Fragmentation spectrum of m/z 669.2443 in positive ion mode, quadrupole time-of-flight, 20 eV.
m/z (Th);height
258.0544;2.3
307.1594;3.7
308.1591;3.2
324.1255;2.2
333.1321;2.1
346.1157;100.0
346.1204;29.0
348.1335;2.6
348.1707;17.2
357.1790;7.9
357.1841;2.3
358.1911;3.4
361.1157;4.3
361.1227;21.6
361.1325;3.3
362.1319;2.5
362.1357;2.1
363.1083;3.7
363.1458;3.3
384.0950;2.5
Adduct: [2M+Na]+
Formula: C18H17N3O3
Rdbe: 12
Groups: carboxylic acid, amide, benzene ring, pyrazole
Smiles: CN(Cc1ccc(C(=O)O)cc1)C(=O)Cn1ncc2ccccc21
